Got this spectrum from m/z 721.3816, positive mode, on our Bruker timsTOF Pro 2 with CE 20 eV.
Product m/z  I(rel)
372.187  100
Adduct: [2M+Na]+
Formula: C16H26F3N3O2
